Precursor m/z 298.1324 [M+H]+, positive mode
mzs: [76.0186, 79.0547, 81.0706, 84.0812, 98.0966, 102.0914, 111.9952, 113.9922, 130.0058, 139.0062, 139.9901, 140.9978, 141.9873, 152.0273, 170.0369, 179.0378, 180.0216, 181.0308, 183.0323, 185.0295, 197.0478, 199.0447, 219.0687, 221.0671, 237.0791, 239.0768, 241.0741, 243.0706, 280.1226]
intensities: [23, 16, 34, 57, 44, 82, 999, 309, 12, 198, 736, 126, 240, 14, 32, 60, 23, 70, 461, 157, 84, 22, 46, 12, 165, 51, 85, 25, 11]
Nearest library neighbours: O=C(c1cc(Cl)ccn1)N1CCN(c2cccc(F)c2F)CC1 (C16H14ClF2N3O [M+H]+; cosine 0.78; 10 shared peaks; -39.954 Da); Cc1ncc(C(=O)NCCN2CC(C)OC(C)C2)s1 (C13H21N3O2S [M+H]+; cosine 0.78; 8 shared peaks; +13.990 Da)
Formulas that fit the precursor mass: C14H20ClN3O2 (+2.4 ppm), C12H16F5N3 (-4.4 ppm), C7H14F3N9O (-7.5 ppm), C11H24ClN3O2S (-8.9 ppm), C9H18ClF2N7 (-9.8 ppm); 28 CHNOPSFCl formulas within 10 ppm
What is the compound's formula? C14H20ClN3O2
Which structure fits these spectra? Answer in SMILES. CC1CN(C(=O)c2ccc(Cl)cn2)CC(C)N1CCO
Instrument: Bruker timsTOF Pro 2
Energy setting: 40 eV
Collision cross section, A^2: 169.6
